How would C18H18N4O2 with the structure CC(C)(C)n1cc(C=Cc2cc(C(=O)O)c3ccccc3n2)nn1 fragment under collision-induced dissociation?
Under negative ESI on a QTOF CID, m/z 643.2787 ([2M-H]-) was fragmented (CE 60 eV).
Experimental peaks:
166.0662/30; 191.0613/14; 192.0696/90; 249.1396/26; 277.1468/100
CCS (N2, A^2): 259.8
